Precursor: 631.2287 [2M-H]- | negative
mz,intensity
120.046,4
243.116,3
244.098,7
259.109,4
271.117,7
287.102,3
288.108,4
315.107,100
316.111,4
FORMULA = C15H16N4O4
SMILES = O=C(O)c1ccc(C(=O)N2CCCCC2c2nc(=O)[nH][nH]2)cc1
INSTRUMENT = Bruker timsTOF Pro 2
COLLISION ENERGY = 40 eV
CCS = 240.9
